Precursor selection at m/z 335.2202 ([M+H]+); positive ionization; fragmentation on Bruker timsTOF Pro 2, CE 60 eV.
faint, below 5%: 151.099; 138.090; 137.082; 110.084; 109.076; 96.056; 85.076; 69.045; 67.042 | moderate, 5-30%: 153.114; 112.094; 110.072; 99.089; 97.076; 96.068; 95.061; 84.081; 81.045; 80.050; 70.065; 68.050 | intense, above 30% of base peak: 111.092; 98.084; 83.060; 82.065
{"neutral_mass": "334.2117", "precursor_ion": "C16H27N6O2+", "fragments": "111.092 C6H11N2+; 98.084 C5H10N2+; 97.076 C5H9N2+; 96.068 C5H8N2+; 95.061 C5H7N2+; 83.060 C4H7N2+; 82.065 C5H8N+; 70.065 C4H8N+", "formula": "C16H26N6O2", "rdbe": "7", "groups": "tertiary amine, piperazine", "smiles": "CCCc1nc(CN2CCN(Cc3noc(CCC)n3)CC2)no1"}
